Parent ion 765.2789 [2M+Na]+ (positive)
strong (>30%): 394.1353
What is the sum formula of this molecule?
C17H20F3N3O3
Identify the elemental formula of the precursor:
C34H40F6N6NaO6+
Sum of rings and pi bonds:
8
Instrument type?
Bruker timsTOF Pro 2
CE:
40 eV
Collision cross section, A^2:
258.2
